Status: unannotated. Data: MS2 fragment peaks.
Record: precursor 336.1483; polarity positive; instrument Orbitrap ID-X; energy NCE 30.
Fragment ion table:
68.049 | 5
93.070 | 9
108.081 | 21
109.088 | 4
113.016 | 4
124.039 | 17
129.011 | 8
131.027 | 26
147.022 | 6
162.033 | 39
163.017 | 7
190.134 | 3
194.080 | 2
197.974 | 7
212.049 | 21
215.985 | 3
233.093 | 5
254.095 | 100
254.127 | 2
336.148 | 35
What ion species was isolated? [M+H]+
Exact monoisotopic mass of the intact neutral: 335.1416
Precursor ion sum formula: C15H22N5O2S+
Fragment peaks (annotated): 254.095 C11H16N3O2S+, 212.049 C8H10N3O2S+, 162.033 C4H8N3O2S+, 147.022 C4H7N2O2S+, 129.011 C4H5N2OS+, 108.081 C7H10N+, 93.070 C7H9+, 68.049 C4H6N+
Interpret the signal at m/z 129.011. C4H5N2OS+
Which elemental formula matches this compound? C15H21N5O2S
Functional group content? sulfonamide, piperidine, pyrrolidine, imidazole, pyrazole
Give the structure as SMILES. n1(C2CC3CCC(C2)N3S(=O)(=O)c2cn(C)cn2)cc(C)cn1
